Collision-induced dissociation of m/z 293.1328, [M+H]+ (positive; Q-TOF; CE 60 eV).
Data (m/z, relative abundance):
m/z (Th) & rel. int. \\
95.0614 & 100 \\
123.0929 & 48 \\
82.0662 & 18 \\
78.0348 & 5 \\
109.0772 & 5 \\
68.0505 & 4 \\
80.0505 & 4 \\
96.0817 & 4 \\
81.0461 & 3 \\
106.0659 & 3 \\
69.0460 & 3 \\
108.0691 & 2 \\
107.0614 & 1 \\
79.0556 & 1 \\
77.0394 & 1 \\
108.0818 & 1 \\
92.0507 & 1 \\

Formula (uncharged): C15H20N2O2S
2D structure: CCn1cc(CCS(=O)(=O)c2ccc(C)c(C)c2)cn1
Structure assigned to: 4-[2-(3,4-dimethylbenzenesulfonyl)ethyl]-1-ethyl-1H-pyrazole
